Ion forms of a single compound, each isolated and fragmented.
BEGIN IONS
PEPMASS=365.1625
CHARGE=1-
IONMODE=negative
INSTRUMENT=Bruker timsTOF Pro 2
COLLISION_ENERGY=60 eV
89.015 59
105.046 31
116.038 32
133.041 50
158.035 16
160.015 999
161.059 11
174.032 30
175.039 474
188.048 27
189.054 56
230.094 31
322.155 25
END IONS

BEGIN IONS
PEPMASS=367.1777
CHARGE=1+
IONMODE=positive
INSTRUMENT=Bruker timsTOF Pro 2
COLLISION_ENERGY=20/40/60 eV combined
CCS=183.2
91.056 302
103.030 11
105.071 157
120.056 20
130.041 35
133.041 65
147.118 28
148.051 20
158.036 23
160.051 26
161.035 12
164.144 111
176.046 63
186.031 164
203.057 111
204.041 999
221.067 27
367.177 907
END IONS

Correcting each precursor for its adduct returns 366.1698 from 365.1625 as [M-H]-, 366.1704 from 367.1777 as [M+H]+.
Chemical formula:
C20H22N4O3
List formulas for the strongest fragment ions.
from the [M-H]- precursor, 174.032 C8H4N3O2-; 160.015 C7H2N3O2-
Enter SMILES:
Cc1cc(C(=O)NCC(C)(C)Cc2ccccc2)nc2nc(O)[nH]c(=O)c12
